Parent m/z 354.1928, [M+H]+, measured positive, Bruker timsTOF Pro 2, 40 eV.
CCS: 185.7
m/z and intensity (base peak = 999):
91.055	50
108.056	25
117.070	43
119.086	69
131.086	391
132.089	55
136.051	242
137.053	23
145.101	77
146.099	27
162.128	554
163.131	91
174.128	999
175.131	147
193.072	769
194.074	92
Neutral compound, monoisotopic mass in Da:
353.1852
Formula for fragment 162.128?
C11H16N+
Elemental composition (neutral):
C19H23N5O2
Anyone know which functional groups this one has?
tertiary amine, benzene ring, imidazole, pyrimidine
Structure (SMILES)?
Cn1c(=O)c2nc(CN3CCCc4ccccc4CC3)[nH]c2n(C)c1=O
